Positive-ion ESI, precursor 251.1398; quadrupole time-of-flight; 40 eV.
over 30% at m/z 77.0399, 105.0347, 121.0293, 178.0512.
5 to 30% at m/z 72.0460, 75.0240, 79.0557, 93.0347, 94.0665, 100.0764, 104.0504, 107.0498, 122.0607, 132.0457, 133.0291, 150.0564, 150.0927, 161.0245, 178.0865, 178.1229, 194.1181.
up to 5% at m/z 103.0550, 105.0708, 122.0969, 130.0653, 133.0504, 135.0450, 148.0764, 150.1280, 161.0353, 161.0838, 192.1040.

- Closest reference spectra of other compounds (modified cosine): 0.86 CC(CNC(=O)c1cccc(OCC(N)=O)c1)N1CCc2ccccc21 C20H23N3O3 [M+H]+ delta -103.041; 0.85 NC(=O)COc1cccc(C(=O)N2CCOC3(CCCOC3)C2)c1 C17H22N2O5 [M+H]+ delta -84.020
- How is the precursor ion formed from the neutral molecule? [M+H]+
- Possible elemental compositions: C13H18N2O3 (+3.1 ppm), C11H23O4P (-3.5 ppm), C11H20F2N2S (+4.0 ppm), C12H23ClO3 (-4.2 ppm), C11H15FN6 (-6.8 ppm); 9 CHNOPSFCl formulas within 10 ppm
- Composition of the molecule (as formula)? C13H18N2O3
- Fragment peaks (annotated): 178.0512 C9H8NO3+, 133.0291 C8H5O2+, 132.0457 C8H6NO+, 121.0293 C7H5O2+, 107.0498 C7H7O+, 105.0347 C7H5O+, 93.0347 C6H5O+, 77.0399 C6H5+
- Diagnostic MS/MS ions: 105.0347 = benzoyl, 77.0399 = phenyl
- Elucidated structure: CCN(CC)C(=O)c1cccc(OCC(N)=O)c1
